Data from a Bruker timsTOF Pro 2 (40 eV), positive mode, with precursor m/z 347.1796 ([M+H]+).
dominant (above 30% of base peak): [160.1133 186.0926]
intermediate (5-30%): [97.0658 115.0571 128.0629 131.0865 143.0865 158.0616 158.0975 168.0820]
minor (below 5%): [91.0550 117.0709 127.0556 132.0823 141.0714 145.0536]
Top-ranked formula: C19H26N2O2S
Which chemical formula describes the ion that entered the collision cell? C19H27N2O2S+
Assign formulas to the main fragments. 186.0926 C12H12NO+, 160.1133 C11H14N+, 128.0629 C10H8+
Annotated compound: N-{[4-(methylsulfanyl)oxan-4-yl]methyl}-5-phenyl-1,2,3,6-tetrahydropyridine-1-carboxamide
Translate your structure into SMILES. CSC1(CNC(=O)N2CCC=C(c3ccccc3)C2)CCOCC1
